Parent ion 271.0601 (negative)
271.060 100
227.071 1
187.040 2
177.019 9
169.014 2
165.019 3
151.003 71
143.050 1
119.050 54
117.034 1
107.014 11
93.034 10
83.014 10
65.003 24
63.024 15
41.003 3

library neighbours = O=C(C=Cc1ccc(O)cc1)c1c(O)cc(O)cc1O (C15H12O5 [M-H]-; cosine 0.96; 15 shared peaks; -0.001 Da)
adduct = [M-H]-
formula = C15H12O5
class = Phenylpropanoids and polyketides > Flavonoids > Flavans
smiles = O=C1CC(c2ccc(O)cc2)Oc2cc(O)cc(O)c21
name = naringenin
instrument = Orbitrap ID-X
collision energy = merged NCE 20/30/60
